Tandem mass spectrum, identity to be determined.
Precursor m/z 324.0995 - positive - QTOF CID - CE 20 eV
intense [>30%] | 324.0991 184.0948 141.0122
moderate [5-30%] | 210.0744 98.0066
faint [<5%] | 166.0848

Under [M+H]+, neutral M equals 324.0995 - 1.0073 = 323.0922 Da.
65 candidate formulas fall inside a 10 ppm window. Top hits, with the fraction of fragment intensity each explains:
C15H18FN3S2 -1.2 ppm, 100%
C14H14FN3O5 +1.5 ppm, 100%
C12H16F3N3O2S +2.1 ppm, 100%
The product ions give C12H16F3N3O2S and C15H18FN3S2 the same support; formula: C12H16F3N3O2S (+2.1 ppm, RDBE 5).
Major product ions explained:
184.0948 C7H13F3NO+, loss of C5H4N2OS
141.0122 C5H5N2OS+, loss of C7H12F3NO
Matched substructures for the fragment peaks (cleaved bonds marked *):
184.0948 *N1CCCC(O)(C(F)(F)F)CC1
141.0122 *C(=O)NCc1nccs1
The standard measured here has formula C12H16F3N3O2S and structure O=C(NCc1nccs1)N1CCCC(O)(C(F)(F)F)CC1.
